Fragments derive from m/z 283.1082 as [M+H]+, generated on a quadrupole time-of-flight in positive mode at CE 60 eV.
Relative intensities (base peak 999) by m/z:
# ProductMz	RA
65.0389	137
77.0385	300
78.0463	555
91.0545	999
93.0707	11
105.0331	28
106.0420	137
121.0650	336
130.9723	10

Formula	C16H14N2O3
Smiles	COc1cccc(COc2ccccc2-c2nnco2)c1
